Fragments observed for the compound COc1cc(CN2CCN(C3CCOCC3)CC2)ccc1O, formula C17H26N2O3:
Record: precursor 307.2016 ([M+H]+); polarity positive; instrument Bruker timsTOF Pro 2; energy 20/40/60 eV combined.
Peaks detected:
94.0421 11 C6H6O+
122.0370 17 C7H6O2+
137.0608 100 C8H9O2+
171.1499 19 C9H19N2O+
307.2022 7 C17H27N2O3+
